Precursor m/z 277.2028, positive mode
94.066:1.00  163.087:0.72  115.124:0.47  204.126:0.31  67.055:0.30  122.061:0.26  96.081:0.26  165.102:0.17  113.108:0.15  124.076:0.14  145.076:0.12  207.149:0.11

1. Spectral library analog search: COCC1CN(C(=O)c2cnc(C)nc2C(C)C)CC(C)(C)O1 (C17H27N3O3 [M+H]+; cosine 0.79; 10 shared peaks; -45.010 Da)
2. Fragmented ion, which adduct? [M+H]+
3. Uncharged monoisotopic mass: 276.1950
4. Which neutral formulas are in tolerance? C15H24N4O (+1.9 ppm), C12H25FN4O2 (-2.3 ppm), C13H29N2O2P (-4.1 ppm), C14H29ClN2O (-4.8 ppm), C14H28O5 (+6.7 ppm); 7 CHNOPSFCl formulas within 10 ppm
5. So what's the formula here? C15H24N4O
6. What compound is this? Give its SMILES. Cc1ncc(C(=O)N2CC(C)NC(C)C2)c(C(C)C)n1
7. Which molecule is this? 5-(3,5-dimethylpiperazine-1-carbonyl)-2-methyl-4-(propan-2-yl)pyrimidine
8. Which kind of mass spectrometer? Bruker timsTOF Pro 2
9. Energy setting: 40 eV
10. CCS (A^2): 171.3
